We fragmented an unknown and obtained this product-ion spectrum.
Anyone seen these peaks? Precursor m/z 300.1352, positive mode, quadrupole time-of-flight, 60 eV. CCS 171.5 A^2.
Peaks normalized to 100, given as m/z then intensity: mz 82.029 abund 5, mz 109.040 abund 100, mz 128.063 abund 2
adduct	[M+H]+
formula	C16H17N3O3
smiles	Cn1cc(C(=O)N2CC(C(=O)O)C(c3ccccc3)C2)cn1
